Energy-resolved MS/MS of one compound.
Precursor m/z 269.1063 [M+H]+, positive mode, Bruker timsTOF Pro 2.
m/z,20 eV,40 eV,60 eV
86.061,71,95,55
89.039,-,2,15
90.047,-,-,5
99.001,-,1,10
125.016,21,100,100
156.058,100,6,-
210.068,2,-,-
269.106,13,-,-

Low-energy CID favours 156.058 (C8H11ClN+), whereas high-energy CID favours 125.016 (C7H6Cl+).
FRAGMENTS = 156.058 C8H11ClN+, 125.016 C7H6Cl+, 89.039 C7H5+, 86.061 C4H8NO+
FORMULA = C13H17ClN2O2
SMILES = CN(Cc1ccccc1Cl)C(=O)C1COCCN1
